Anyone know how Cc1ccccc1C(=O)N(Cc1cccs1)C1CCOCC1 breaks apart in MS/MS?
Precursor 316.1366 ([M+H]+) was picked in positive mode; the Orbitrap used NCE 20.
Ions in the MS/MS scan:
MINOR: 147.0436 150.0914 [C9H12NO+] 152.0697 232.1336 [C14H18NO2+] | INTERMEDIATE: 316.1364 [C18H22NO2S+] | DOMINANT: 97.0104 [C5H5S+] 119.0490 [C8H7O+] 135.0434
